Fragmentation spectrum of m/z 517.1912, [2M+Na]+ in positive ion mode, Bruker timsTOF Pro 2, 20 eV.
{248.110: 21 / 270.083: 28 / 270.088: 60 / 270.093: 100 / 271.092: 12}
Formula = C14H14FNO2
Precursor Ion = C28H28F2N2NaO4+
